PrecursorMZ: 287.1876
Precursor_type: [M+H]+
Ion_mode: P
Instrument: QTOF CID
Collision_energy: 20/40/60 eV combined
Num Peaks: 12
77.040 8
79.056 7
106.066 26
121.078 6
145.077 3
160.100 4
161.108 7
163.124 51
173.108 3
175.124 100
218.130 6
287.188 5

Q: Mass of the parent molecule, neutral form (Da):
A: 286.1794
Q: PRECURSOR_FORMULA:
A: C16H23N4O+
Q: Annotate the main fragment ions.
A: 218.130 C12H16N3O+, 175.124 C11H15N2+, 163.124 C10H15N2+, 161.108 C10H13N2+, 160.100 C10H12N2+, 121.078 C7H9N2+, 106.066 C7H8N+, 77.040 C6H5+
Q: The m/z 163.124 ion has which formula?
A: C10H15N2+
Q: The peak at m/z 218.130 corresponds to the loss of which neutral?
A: C4H7N
Q: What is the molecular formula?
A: C16H22N4O
Q: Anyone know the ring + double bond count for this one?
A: 8
Q: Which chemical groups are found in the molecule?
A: urea, pyridine, pyrrolidine, alkyne
Q: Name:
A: 3-(but-2-yn-1-yl)-1-{[6-methyl-2-(pyrrolidin-1-yl)pyridin-3-yl]methyl}urea
Q: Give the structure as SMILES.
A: N(CC#CC)C(=O)NCc1ccc(C)nc1N1CCCC1
